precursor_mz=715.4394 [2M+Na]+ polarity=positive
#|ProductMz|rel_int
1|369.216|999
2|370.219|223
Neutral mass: 346.2256. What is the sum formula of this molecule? C20H30N2O3. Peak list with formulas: 369.216 C20H30N2NaO3+. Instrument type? Bruker timsTOF Pro 2. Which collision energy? 40 eV. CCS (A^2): 268.5.
